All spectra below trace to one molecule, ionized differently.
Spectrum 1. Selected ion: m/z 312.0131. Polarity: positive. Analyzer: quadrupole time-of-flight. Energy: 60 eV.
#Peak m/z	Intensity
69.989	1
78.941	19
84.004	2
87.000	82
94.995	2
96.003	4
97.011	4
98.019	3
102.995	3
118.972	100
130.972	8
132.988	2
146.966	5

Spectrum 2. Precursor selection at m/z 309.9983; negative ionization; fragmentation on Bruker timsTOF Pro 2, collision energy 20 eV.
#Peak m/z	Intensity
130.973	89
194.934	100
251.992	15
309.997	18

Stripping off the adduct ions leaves 311.0058 from 312.0131 as [M+H]+, 311.0056 from 309.9983 as [M-H]-.
1. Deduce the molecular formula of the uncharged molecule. C10H14ClNO4S2
2. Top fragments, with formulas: from the [M-H]- precursor, 251.992 C8H11ClNO2S2-, 194.934 C5H4ClO2S2-, 130.973 C5H4ClS-
3. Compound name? 2-(N-propyl-5-chloro-4-methylthiophene-2-sulfonamido)acetic acid
4. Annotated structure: CCCN(CC(=O)O)S(=O)(=O)c1cc(C)c(Cl)s1
